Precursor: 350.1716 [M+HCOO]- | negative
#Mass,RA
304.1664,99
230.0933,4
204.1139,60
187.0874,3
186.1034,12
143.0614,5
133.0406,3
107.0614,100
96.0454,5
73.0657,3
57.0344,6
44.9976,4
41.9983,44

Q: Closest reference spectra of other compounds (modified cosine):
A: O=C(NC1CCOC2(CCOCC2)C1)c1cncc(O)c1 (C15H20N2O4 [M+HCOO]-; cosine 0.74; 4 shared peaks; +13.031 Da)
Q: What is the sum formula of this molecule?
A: C16H23N3O3
Q: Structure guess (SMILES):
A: CC(C)(C)OC(=O)N1CCC(C(=O)Nc2ccccc2N)C1
Q: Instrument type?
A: Orbitrap ID-X, MSn scans merged into one pseudo-MS2
Q: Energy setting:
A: NCE 15/20/40/60 merged
